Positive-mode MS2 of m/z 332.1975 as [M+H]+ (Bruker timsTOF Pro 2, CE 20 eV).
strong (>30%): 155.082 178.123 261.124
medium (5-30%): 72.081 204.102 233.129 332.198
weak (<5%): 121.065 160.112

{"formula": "C18H25N3O3", "neutral_losses": "C4H9N (pyrrolidine) to 261.124", "smiles": "CC1CN(C(=O)NCC(=O)N2CCCC2)CC(c2ccccc2)O1", "name": "2-methyl-N-[2-oxo-2-(pyrrolidin-1-yl)ethyl]-6-phenylmorpholine-4-carboxamide"}
